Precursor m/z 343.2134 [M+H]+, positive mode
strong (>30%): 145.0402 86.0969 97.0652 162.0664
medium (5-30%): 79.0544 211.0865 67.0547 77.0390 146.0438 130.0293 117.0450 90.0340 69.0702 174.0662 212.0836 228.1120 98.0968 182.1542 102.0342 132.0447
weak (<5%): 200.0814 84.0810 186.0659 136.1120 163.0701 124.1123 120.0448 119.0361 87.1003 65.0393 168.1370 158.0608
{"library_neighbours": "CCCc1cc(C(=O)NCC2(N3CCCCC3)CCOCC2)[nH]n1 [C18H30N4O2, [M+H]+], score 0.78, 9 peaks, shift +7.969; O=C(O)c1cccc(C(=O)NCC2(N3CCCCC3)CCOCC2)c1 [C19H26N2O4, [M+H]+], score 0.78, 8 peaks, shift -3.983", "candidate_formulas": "C19H26N4O2 (+1.6 ppm), C19H34OS2 (+3.0 ppm), C14H32FN2O4P (-6.6 ppm), C13H31ClN4O4 (+8.0 ppm), C15H22N10 (+9.4 ppm); 33 CHNOPSFCl formulas within 10 ppm", "formula": "C19H26N4O2", "precursor_ion": "C19H27N4O2+", "smiles": "O1CCC(CNc2nc3ccccc3c(=O)[nH]2)(N2CCCCC2)CC1", "instrument": "Bruker timsTOF Pro 2", "collision_energy": "60 eV", "ccs": "179.7"}
